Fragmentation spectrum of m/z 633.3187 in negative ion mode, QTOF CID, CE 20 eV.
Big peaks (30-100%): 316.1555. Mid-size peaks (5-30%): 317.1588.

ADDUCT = [2M-H]-
FORMULA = C18H23NO4
